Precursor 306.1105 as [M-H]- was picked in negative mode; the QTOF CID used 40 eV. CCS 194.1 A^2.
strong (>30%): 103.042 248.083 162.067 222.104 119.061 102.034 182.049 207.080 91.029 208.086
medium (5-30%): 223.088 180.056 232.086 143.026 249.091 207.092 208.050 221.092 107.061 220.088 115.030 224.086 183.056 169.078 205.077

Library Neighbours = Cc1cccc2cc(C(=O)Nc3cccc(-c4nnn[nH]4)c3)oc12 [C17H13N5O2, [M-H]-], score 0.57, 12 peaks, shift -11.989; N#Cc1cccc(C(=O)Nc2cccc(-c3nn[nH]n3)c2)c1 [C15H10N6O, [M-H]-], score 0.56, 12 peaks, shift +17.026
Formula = C15H13N7O
Precursor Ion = C15H12N7O-
Fragments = 222.104 C14H12N3-; 162.067 C8H8N3O-; 119.061 C7H7N2-; 103.042 C7H5N-; 102.034 C7H4N-
Groups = amide, benzene ring, pyrimidine
Smiles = O=C(Nc1cccc(-c2nnn[nH]2)c1)c1ccnc(C2CC2)n1
